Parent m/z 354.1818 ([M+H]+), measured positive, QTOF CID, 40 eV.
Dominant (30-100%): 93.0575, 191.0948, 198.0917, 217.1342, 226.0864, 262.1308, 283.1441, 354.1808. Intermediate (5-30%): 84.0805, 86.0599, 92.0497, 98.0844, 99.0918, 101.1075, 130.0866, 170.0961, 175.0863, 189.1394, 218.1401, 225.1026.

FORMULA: C20H23N3O3
GROUPS: amide; lactam; benzene ring; pyridine
SMILES: CC1C(=O)NCCCN1C(=O)Cc1cccc(OCc2cccnc2)c1
